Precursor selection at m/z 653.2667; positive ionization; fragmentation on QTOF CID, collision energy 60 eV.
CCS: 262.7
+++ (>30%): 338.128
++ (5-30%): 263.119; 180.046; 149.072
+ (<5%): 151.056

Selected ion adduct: [2M+Na]+
Enter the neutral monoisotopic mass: 315.1383
Predicted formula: C17H18FN3O2
Fragmentation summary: 338.128 C17H18FN3NaO2+; 151.056 C9H8FO+
Top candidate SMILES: O=C(NC1CCOc2c(F)cccc21)c1cc2n(n1)CCCC2
